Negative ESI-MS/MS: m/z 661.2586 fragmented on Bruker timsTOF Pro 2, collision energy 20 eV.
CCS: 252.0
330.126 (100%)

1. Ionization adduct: [2M-H]-
2. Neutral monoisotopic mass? 331.1332
3. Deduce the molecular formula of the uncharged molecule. C17H18FN3O3
